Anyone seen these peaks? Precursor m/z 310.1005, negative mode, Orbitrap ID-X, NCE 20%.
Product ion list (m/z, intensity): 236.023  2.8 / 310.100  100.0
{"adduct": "[M-H]-", "formula": "C19H18ClNO", "rdbe": "11"}
